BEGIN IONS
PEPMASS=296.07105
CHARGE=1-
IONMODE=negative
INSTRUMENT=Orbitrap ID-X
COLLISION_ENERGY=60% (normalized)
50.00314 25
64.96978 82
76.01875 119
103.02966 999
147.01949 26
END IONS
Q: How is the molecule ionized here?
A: [M-H]-
Q: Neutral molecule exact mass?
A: 297.0783
Q: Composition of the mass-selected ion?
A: C12H14N3O4S-
Q: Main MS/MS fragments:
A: 103.02966 C6H3N2-, 76.01875 C5H2N-, 64.96978 HO2S-
Q: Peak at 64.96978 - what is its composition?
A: HO2S-
Q: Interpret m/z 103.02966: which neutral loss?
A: C6H11NO4S
Q: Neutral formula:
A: C12H15N3O4S
Q: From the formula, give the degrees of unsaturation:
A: 7
Q: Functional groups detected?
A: carboxylic acid, nitrile, sulfonamide, pyridine
Q: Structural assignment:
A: CC(C)CN(CC(=O)O)S(=O)(=O)c1cncc(C#N)c1
